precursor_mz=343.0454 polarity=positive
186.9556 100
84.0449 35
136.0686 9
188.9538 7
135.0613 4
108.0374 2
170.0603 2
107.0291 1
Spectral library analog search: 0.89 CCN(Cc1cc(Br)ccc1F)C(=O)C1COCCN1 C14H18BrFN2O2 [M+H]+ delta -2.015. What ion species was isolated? [M+H]+. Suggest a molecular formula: C14H16BrFN2O2. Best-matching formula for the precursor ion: C14H17BrFN2O2+. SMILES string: CCC(NC(=O)C1CCC(=O)N1)c1cc(F)cc(Br)c1. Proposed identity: N-[1-(3-bromo-5-fluorophenyl)propyl]-5-oxopyrrolidine-2-carboxamide. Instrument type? Bruker timsTOF Pro 2. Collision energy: 40 eV. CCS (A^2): 181.1.
